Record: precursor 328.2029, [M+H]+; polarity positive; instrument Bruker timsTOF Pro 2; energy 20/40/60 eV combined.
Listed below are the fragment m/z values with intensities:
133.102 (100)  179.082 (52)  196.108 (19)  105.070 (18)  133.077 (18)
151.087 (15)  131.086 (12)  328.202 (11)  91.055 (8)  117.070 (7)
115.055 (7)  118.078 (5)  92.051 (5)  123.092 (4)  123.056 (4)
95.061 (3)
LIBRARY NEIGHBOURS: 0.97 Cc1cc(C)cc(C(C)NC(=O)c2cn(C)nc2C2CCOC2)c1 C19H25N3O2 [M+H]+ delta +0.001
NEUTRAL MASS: 327.1947
FORMULA: C19H25N3O2
SMILES: Cc1cccc(C(C)NC(=O)c2cn(C)nc2C2CCOC2)c1C
